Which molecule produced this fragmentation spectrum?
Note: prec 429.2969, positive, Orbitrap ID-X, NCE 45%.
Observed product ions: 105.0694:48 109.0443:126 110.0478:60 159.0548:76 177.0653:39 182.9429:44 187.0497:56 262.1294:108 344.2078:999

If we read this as [M+H]+, the neutral should be 429.2969 - 1.0073 = 428.2896 Da.
Within 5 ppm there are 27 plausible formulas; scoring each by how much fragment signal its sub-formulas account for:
C23H44N2OS2 +0.3 ppm, 78%
C20H40ClF3N4 +0.6 ppm, 79%
C23H36N6O2 -0.8 ppm, 89%
C18H37ClN10 +1.2 ppm, 84%
C22H40N2O6 +2.3 ppm, 78%
Fragment-based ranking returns C23H36N6O2; error = -0.8 ppm, RDBE = 9.
Fragment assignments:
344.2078 C18H26N5O2+, loss of piperidine (C5H11N)
262.1294 C12H16N5O2+, loss of C11H21N
105.0694 C8H9+, loss of C15H28N6O2
Annotation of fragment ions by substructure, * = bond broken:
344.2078 *CCn1c(=O)c2c(nc3n2CC(C)CN3C2CCCCC2)n(C)c1=O
262.1294 *CCn1c(=O)c2c(nc3n2CC(C)CN3*)n(C)c1=O
What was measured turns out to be CC1CN(C2CCCCC2)c2nc3c(c(=O)n(CCN4CCCCC4)c(=O)n3C)n2C1, i.e. C23H36N6O2.
